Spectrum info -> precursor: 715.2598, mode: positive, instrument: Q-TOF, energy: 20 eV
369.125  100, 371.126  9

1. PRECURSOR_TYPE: [2M+Na]+
2. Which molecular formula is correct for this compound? C18H22N2O3S
